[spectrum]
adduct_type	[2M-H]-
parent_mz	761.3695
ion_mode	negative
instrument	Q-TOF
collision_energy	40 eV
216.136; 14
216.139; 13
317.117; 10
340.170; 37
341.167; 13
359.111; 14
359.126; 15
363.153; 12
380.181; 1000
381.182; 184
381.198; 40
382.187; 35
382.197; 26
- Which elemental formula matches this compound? C17H22F3N7
- In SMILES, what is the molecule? CN(C)c1cc(C(F)(F)F)nc(N2CCCC(c3n[nH]c(C4CC4)n3)C2)n1
